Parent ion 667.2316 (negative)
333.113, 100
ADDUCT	[2M-H]-
FORMULA	C16H19ClN4O2
INSTRUMENT	Bruker timsTOF Pro 2
COLLISION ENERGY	40 eV
CCS	243.0
